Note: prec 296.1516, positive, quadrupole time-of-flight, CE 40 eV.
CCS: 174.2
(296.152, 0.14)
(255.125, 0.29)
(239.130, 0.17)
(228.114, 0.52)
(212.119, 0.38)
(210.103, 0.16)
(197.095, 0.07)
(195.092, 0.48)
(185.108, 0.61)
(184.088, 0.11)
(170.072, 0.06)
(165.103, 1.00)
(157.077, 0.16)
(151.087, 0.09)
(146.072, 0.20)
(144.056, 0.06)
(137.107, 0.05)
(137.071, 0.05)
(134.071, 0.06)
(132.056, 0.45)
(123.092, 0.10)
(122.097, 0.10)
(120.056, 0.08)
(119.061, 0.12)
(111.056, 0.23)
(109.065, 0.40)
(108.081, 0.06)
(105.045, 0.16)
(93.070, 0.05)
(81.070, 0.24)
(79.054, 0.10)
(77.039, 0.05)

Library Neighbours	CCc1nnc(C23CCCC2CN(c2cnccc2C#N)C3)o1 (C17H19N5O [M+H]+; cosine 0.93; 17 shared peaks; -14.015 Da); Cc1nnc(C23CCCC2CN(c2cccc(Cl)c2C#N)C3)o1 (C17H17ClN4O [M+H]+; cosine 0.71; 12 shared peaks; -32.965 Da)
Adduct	[M+H]+
Formula	C16H17N5O
Name	3-[(3aR,6aR)-3a-(5-methyl-1,3,4-oxadiazol-2-yl)-octahydrocyclopenta[c]pyrrol-2-yl]pyridine-4-carbonitrile
Smiles	Cc1nnc(C23CCCC2CN(c2cnccc2C#N)C3)o1
